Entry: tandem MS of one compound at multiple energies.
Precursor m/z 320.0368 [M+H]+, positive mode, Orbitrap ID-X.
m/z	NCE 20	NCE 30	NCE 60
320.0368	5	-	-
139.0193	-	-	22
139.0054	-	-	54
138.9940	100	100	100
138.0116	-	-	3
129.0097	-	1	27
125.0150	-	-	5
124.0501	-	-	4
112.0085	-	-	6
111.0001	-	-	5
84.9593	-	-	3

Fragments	138.9940 C7H4ClO+
Formula	C13H10ClN5OS
Smiles	c1(SCC(=O)c2ccc(Cl)cc2)ncnc2c1nnn2C
